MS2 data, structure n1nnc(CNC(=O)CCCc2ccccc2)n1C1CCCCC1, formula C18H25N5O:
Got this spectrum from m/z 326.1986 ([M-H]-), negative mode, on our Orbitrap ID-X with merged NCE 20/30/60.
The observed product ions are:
[326.1979,100] "C18H24N5O-"
[244.1200,75] "C12H14N5O-"
[123.0923,56]
[42.0093,25]
[58.0293,8] "C2H4NO-"
[41.0140,8]
[162.0917,5] "C10H12NO-"
